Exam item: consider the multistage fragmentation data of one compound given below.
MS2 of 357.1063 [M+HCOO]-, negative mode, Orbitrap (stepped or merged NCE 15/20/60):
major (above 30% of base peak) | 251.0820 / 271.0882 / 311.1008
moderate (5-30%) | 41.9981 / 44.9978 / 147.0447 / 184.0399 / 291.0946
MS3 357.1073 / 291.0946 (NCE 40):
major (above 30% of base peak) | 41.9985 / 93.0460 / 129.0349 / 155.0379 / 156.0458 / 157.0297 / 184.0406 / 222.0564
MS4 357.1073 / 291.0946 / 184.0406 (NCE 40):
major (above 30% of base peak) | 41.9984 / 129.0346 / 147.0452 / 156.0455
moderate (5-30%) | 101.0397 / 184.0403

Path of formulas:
C16H16F3N2O4-, minus CH3FO2 gives C15H13F2N2O2-
Q: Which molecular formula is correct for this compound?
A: C15H15F3N2O2
Q: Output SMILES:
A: N#CCCCNC(=O)C1Cc2ccccc2OC1C(F)(F)F
